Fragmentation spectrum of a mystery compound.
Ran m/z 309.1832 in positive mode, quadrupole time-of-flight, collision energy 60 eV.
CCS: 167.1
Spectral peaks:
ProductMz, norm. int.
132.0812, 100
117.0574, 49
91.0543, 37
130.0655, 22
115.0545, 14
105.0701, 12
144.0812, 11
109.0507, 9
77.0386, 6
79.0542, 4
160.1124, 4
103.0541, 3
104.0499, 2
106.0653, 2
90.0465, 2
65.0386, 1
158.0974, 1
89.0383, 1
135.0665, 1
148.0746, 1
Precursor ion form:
[M+H]+
Based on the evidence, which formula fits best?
C17H20N6
Annotation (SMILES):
Cc1cc(NCCN2CCCc3ccccc32)n2ncnc2n1
What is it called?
5-methyl-N-[2-(1,2,3,4-tetrahydroquinolin-1-yl)ethyl]-[1,2,4]triazolo[1,5-a]pyrimidin-7-amine
